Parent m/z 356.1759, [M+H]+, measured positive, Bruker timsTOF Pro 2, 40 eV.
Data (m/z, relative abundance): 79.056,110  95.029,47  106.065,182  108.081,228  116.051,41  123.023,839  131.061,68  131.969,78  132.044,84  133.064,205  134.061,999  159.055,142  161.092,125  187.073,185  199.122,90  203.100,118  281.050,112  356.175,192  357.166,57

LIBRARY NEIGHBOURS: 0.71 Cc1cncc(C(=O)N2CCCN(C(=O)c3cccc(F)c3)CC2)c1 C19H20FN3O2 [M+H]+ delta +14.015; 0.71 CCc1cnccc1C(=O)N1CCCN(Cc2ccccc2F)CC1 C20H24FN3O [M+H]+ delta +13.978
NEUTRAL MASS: 355.1696
FORMULA: C20H22FN3O2
PRECURSOR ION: C20H23FN3O2+
FRAGMENTS: 199.122 C13H15N2+, 161.092 C9H11N3+, 159.055 C9H7N2O+, 132.044 C8H6NO+, 108.081 C7H10N+, 106.065 C7H8N+, 95.029 C6H4F+
RDBE: 11
GROUPS: amide; benzene ring; pyridine; aryl fluoride
SMILES: Cc1cncc(C(=O)N2CCCN(C(=O)Cc3cccc(F)c3)CC2)c1
